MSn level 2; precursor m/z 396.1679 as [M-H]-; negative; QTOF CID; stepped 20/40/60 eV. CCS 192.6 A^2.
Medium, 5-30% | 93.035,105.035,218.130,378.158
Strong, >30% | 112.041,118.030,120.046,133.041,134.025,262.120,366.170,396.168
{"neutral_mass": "397.1750", "fragments": "366.170 C20H22N4O3-; 133.041 C7H5N2O-; 120.046 C7H6NO-; 118.030 C7H4NO-; 112.041 C5H6NO2-", "neutral_losses": "NO (nitric oxide) to 366.170", "formula": "C20H23N5O4", "rdbe": "12", "name": "1-cyclopropyl-2-(1-methyl-1H-pyrazol-5-yl)-N-[(2-nitrophenyl)methyl]-6-oxopiperidine-3-carboxamide", "smiles": "Cn1nccc1C1C(C(=O)NCc2ccccc2[N+](=O)[O-])CCC(=O)N1C1CC1"}
